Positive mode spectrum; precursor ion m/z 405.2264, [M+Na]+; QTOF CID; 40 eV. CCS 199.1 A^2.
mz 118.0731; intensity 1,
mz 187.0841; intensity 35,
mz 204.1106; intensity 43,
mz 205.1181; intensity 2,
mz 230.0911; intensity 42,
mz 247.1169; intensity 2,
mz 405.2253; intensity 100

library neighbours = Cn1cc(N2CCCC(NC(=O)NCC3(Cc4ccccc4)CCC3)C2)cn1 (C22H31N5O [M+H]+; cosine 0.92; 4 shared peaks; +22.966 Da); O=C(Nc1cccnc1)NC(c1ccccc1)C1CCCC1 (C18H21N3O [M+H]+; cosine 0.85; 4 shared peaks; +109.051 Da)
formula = C22H30N4O2
fragments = 230.0911 C10H13N3NaO2+, 204.1106 C9H15N3NaO+, 187.0841 C9H12N2NaO+
smiles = O=c1[nH]nc(CC)c(CC)c1CNC(=O)NC1c2ccccc2CCCC1C
